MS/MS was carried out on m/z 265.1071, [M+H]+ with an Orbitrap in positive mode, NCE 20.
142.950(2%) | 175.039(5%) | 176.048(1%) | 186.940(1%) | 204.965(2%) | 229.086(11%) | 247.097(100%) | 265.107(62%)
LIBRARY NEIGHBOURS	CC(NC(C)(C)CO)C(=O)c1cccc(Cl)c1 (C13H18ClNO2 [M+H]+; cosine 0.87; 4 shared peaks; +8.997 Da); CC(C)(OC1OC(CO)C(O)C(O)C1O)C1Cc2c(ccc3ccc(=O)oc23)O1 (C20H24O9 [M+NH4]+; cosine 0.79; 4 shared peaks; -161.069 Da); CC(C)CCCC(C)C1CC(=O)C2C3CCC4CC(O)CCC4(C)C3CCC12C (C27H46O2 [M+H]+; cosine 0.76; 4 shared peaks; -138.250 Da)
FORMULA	C14H16O5
FRAGMENTS	247.097 C14H15O4+, 229.086 C14H13O3+, 175.039 C10H7O3+
CLASS	Coumarins and derivatives
NAME	(+)-Peusedanol
SMILES	CC(C)(O)C(O)Cc1cc2ccc(=O)oc2cc1O
REPORTED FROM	Peucedanum japonicum
